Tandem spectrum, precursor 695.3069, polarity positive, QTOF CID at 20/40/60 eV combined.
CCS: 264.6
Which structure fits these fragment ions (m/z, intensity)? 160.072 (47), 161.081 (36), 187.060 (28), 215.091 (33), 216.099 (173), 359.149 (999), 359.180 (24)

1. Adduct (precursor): [2M+Na]+
2. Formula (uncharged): C19H20N4O2
3. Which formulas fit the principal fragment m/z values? 215.091 C9H12N4NaO+
4. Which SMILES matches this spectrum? CC(Oc1cccc2ccccc12)C(=O)Nc1nnc2n1CCCC2
5. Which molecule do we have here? 2-(naphthalen-1-yloxy)-N-{5H,6H,7H,8H-[1,2,4]triazolo[4,3-a]pyridin-3-yl}propanamide
